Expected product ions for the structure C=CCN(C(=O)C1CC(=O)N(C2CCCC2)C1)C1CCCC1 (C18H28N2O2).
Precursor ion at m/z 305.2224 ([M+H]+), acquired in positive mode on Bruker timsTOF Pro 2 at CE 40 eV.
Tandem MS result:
{"mz_array": [98.0966, 140.0711, 69.0699, 94.0654, 112.0758, 84.0445, 113.0600, 169.0977],
 "intensity_array": [1.000, 0.406, 0.140, 0.118, 0.112, 0.101, 0.097, 0.092]}
CCS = 178.8
